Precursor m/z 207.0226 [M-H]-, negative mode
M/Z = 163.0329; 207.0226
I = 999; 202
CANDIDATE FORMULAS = C8H10ClFO3 (-1.8 ppm), C11H9ClO2 (+3.7 ppm), C9H8N2O2S (-3.7 ppm); 7 CHNOPSFCl formulas within 5 ppm
FORMULA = C9H8N2O2S
FRAGMENTS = 163.0329 C8H7N2S-
SMILES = O=C(O)c1c(C2CC2)nc2sccn12
INSTRUMENT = Orbitrap ID-X
COLLISION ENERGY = NCE 15%
